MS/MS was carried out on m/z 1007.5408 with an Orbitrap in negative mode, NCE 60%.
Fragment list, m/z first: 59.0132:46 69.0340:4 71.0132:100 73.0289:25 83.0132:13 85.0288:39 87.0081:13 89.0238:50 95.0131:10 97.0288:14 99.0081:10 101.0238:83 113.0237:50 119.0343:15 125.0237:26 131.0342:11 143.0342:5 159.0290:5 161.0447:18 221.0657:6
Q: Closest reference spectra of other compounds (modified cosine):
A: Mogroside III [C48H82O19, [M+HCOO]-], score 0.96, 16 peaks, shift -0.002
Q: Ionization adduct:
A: [M+HCOO]-
Q: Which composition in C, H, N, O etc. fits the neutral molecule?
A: C48H82O19
Q: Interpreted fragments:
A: 113.0237 C5H5O3-, 101.0238 C4H5O3-, 71.0132 C3H3O2-
Q: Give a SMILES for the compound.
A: CC(CCC(OC1OC(COC2OC(CO)C(O)C(O)C2O)C(O)C(O)C1OC1OC(CO)C(O)C(O)C1O)C(C)(C)O)C1CCC2(C)C3CC=C4C(CCC(O)C4(C)C)C3(C)C(O)CC12C
Q: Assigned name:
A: Mogroside III A1
